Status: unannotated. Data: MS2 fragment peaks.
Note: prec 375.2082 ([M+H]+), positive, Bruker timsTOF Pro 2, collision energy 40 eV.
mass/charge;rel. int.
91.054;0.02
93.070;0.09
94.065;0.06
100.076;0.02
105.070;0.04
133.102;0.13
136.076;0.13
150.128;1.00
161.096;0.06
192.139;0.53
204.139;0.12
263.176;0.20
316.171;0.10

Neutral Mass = 374.2006
Formula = C21H27FN2O3
Smiles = CC(=O)NC12CC3CC(C1)CC(C(=O)NCCOc1ccccc1F)(C3)C2
Name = 3-acetamido-N-[2-(2-fluorophenoxy)ethyl]adamantane-1-carboxamide
